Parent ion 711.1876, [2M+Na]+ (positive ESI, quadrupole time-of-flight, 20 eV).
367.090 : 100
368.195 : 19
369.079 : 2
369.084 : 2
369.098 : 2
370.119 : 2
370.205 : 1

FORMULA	C18H17FN2O2S
RDBE	11
